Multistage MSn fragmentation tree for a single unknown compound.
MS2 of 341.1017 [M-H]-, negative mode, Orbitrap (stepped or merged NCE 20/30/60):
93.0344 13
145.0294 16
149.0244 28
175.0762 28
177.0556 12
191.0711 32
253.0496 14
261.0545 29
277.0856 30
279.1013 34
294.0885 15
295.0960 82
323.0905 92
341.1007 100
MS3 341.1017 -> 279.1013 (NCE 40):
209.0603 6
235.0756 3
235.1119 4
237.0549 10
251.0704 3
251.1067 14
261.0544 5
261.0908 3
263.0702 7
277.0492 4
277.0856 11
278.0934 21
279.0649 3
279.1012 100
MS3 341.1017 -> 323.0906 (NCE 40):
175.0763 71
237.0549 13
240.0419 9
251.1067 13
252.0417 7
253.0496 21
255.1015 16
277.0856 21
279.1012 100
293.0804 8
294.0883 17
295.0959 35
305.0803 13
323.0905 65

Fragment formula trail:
C19H17O6- -(CH2O3)-> C18H15O3-
C19H17O6- -(H2O)-> C19H15O5-
Question: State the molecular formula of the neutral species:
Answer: C19H18O6
Question: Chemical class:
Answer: Benzenoids > Tetralins
Question: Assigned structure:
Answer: CC1CC(=O)C2=C(C1)C1OC1C1(O)C2C(=O)c2cccc(O)c2C1O
